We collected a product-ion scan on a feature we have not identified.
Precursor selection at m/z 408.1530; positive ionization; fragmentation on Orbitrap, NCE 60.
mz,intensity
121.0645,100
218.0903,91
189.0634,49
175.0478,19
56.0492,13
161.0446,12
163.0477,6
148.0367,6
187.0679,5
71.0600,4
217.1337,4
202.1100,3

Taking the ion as [M+H]+, the neutral mass is 408.1530 - 1.0073 = 407.1457 Da.
Filtering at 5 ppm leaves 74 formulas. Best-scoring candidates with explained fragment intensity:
C15H26N3O8P -0.1 ppm, 97%
C20H20F3N3O3 +0.1 ppm, 99%
C18H17N9O3 +0.7 ppm, 97%
C13H20F3N9OS -1.6 ppm, 99%
C15H21ClF3N7O +2.2 ppm, 99%
Coverage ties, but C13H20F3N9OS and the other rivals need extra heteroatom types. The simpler C20H20F3N3O3 is right (+0.1 ppm; RDBE 11).
Major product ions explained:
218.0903 C9H11F3N3+, loss of C11H10O3
189.0634 C8H8F3N2+, loss of C12H13NO3
175.0478 C7H6F3N2+, loss of C13H15NO3
121.0645 C8H9O+, loss of C12H12F3N3O2; methoxybenzyl
56.0492 C3H6N+, loss of C17H15F3N2O3
Interpreted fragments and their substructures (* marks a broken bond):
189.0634 *CCN(*)c1ccnc(C(F)(F)F)c1
175.0478 *CN(*)c1ccnc(C(F)(F)F)c1
121.0645 *Cc1ccc(OC)cc1
Identification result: 4-[3-(4-Methoxyphenyl)propanoyl]-1-[2-(trifluoromethyl)pyridin-4-yl]piperazin-2-one (C20H20F3N3O3) with SMILES COc1ccc(CCC(=O)N2CCN(c3ccnc(C(F)(F)F)c3)C(=O)C2)cc1.
